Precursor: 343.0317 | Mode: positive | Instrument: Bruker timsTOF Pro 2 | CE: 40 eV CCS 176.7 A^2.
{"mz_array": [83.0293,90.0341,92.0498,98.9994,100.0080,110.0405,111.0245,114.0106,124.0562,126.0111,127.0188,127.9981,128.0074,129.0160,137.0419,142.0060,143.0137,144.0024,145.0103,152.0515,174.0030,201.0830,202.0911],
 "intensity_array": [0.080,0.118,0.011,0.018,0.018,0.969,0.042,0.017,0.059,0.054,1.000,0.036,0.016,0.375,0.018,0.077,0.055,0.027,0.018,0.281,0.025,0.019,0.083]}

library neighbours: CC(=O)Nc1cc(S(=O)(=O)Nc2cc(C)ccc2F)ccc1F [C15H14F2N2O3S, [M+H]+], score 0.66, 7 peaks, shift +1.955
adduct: [M+H]+
candidate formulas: C14H12ClFN2O3S (+0.9 ppm), C12H11FN4O3S2 (-3.6 ppm), C12H9ClF2N6S (-6.4 ppm); 140 CHNOPSFCl formulas within 10 ppm
formula: C14H12ClFN2O3S
fragments: 152.0515 C8H7FNO+; 127.9981 C5H3FNS+; 124.0562 C7H7FN+; 110.0405 C6H5FN+; 90.0341 C6H4N+
smiles: CC(=O)Nc1cc(S(=O)(=O)Nc2cccc(Cl)c2)ccc1F
